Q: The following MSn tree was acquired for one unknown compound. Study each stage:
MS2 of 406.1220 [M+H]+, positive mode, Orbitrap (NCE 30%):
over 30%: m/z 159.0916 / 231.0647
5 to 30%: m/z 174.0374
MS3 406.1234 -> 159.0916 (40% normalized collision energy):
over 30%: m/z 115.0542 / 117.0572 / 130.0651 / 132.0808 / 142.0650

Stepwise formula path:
C22H20N3O3S+ -(C12H9NO3S)-> C10H11N2+
Q: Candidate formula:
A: C22H19N3O3S
Q: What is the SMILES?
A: O=C(Cc1csc(-c2ccccc2)n1)NC(Cc1c[nH]c2ccccc12)C(=O)O
